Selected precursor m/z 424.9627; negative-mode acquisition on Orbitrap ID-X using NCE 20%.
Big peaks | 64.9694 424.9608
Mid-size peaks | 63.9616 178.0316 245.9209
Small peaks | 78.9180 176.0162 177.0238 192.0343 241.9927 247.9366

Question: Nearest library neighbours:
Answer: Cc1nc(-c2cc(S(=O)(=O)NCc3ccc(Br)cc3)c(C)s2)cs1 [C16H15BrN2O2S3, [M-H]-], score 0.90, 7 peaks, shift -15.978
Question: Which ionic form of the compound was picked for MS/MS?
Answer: [M-H]-
Question: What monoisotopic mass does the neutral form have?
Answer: 425.9707
Question: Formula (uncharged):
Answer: C16H15BrN2O3S2
Question: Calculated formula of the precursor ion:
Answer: C16H14BrN2O3S2-
Question: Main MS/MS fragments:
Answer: 178.0316 C9H8NOS-; 177.0238 C9H7NOS-; 64.9694 HO2S-; 63.9616 O2S-
Question: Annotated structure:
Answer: CCc1cc(-c2csc(S(=O)(=O)NCc3ccc(Br)cc3)c2)on1
